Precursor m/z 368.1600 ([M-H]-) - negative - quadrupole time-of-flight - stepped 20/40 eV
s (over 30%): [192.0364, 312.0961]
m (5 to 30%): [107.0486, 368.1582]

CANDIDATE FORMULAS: C14H28ClN3O6 (+1.7 ppm), C18H22F3N3O2 (+2.3 ppm), C13H29ClN5O3P (-6.4 ppm), C16H30F2NO2PS (-8.2 ppm), C17H28N3O2PS (+8.9 ppm); 66 CHNOPSFCl formulas within 10 ppm
FORMULA: C18H22F3N3O2
PRECURSOR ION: C18H21F3N3O2-
FRAGMENTS: 312.0961 C14H13F3N3O2-; 107.0486 C7H7O-
SMILES: Cc1ccc(CNC(=O)c2cnn(CC(F)(F)F)c2)c(OC(C)(C)C)c1
